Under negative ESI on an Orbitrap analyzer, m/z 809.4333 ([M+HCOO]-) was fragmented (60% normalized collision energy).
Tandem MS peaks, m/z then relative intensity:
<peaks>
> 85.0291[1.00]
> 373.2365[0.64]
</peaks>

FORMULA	C41H64O13
PRECURSOR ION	C42H65O15-
CLASS	Lipids and lipid-like molecules > Steroids and steroid derivatives > Steroid lactones
NAME	digitoxin
SMILES	CC1OC(OC2C(O)CC(OC3C(O)CC(OC4CCC5(C)C(CCC6C5CCC5(C)C(C7=CC(=O)OC7)CCC65O)C4)OC3C)OC2C)CC(O)C1O
MAIN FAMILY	Plantaginaceae
